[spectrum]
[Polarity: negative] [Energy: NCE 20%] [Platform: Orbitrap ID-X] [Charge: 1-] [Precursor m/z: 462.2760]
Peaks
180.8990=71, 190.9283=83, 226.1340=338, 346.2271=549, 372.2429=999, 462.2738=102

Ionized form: [M-H]-. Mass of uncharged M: 463.2835. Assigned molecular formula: C28H37N3O3. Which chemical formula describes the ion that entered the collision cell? C28H36N3O3-. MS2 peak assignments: 372.2429 C25H30N3-; 226.1340 C14H16N3-. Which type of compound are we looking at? Organoheterocyclic compounds > Benzimidazoles. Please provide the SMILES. CCOCCn1c(C2CCN(CCc3ccc(C(C)(C)C(=O)O)cc3)CC2)nc2ccccc21. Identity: Bilastine.
